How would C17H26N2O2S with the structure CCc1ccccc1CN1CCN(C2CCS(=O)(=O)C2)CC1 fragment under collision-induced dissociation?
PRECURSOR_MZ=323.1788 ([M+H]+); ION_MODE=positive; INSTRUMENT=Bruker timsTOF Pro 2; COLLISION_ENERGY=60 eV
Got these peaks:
77.0394(17) <C6H5+> | 78.0471(3) <C6H6+> | 79.0549(4) <C6H7+> | 83.0608(2) <C4H7N2+> | 84.0691(3) <C4H8N2+> | 91.0549(100) <C7H7+> | 93.0707(10) <C7H9+> | 103.0549(25) <C8H7+> | 104.0627(21) <C8H8+> | 115.0550(15) <C9H7+> | 117.0705(52) <C9H9+> | 119.0862(71) <C9H11+>
CCS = 177.5
